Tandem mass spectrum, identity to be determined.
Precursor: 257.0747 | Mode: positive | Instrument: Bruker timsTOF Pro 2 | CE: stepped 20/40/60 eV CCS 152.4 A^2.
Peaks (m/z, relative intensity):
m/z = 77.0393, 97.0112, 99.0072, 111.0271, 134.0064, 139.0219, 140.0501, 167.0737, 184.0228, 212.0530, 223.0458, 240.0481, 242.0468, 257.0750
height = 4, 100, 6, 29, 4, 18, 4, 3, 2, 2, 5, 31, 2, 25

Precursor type [M+H]+; M(neutral) = 257.0747 - 1.0073 = 256.0674 Da.
Candidates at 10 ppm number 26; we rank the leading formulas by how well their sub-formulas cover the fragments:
C14H12N2OS +1.5 ppm, 96%
C11H13FN2O2S -2.9 ppm, 94%
C6H14ClFN6S +0.4 ppm, 88%
C7H9FN8S +7.5 ppm, 84%
C9H12F4N2S +6.6 ppm, 80%
Formula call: C14H12N2OS | +1.5 ppm | RDBE 10
My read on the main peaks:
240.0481 C14H10NOS+, loss of ammonia (H3N)
139.0219 C7H7OS+, loss of C7H6N2
134.0064 C7H4NS+, loss of C7H9NO
111.0271 C6H7S+, loss of C8H6N2O
97.0112 C5H5S+, loss of C9H8N2O
Q: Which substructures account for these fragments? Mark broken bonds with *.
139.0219 *C(=O)CCc1ccsc1
111.0271 *CCc1ccsc1
97.0112 *Cc1ccsc1
The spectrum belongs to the C14H12N2OS compound s1ccc(CCC(=O)Nc2ccccc2C#N)c1.
